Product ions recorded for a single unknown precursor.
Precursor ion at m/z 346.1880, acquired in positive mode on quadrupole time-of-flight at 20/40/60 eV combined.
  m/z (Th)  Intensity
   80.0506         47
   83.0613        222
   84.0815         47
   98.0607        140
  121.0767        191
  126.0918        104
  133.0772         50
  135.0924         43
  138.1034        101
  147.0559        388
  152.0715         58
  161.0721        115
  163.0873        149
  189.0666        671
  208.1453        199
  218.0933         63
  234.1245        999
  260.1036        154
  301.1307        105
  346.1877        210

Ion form [M+H]+; neutral M computed as 346.1880 - 1.0073 = 345.1807.
Exam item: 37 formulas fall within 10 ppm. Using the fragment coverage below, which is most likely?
C17H23N5O3 +1.8 ppm, 99%
C12H24ClN9O +4.3 ppm, 86%
C11H24N9O2P +4.8 ppm, 81%
C12H21F2N9O -8.7 ppm, 73%
C15H22F3N5O +8.9 ppm, 74%
The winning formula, C17H23N5O3, shows a +1.8 ppm deviation and RDBE 9.
Explained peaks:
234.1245 C12H16N3O2+, loss of C5H8N2O
208.1453 C11H18N3O+, loss of C6H6N2O2
189.0666 C10H9N2O2+, loss of C7H15N3O
147.0559 C8H7N2O+, loss of C9H17N3O2
83.0613 C4H7N2+, loss of C13H17N3O3
Final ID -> n1ccc(C2C(C(=O)Nc3c(C)noc3C)CCC(=O)N2CC)n1C | C17H23N5O3
